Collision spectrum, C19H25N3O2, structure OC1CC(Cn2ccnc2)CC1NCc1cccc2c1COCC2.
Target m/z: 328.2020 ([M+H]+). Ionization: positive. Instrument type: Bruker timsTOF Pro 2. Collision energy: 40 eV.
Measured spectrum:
pk 69.0458 5 <C3H5N2+>
pk 79.0552 3 <C6H7+>
pk 91.0550 15 <C7H7+>
pk 96.0813 6 <C6H10N+>
pk 105.0703 7 <C8H9+>
pk 117.0704 16 <C9H9+>
pk 119.0859 54 <C9H11+>
pk 129.0703 12 <C10H9+>
pk 132.0573 3
pk 144.0814 6 <C10H10N+>
pk 147.0809 100 <C10H11O+>
pk 149.0968 4 <C10H13O+>
pk 162.0917 4 <C10H12NO+>
pk 242.1546 5 <C16H20NO+>
pk 260.1650 16 <C16H22NO2+>
pk 328.2027 6 <C19H26N3O2+>
Ion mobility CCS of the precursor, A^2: 172.3
